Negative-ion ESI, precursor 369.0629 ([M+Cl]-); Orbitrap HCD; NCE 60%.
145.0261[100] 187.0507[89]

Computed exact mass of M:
334.0929
Formula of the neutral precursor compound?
C17H13F3N2O2
Canonical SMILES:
c1(C(F)(F)F)ccccc1C(=O)Nc1ccc2c(c1)CC(=O)N2C
